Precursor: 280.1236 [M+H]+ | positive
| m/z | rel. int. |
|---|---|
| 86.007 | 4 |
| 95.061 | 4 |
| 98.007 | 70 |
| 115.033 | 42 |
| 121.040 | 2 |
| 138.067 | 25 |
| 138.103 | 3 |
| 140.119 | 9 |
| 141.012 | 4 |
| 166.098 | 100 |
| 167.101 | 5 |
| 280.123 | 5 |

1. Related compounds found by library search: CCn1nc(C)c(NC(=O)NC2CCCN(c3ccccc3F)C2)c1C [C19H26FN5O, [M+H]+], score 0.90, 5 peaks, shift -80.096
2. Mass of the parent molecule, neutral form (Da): 279.1154
3. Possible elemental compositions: C9H18FN5O2S (-0.7 ppm), C17H14FN3 (-3.1 ppm), C12H17N5OS (+3.4 ppm), C9H15F2N5O3 (+7.3 ppm), C13H18N3O2P (+9.5 ppm); 22 CHNOPSFCl formulas within 10 ppm
4. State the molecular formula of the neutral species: C12H17N5OS
5. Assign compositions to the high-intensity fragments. 166.098 C8H12N3O+, 115.033 C4H7N2S+, 98.007 C4H4NS+
6. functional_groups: urea; pyrazole; thiazole
7. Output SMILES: CCn1nc(C)c(NC(=O)NCc2nccs2)c1C
8. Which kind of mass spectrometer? Bruker timsTOF Pro 2
9. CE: stepped 20/40/60 eV
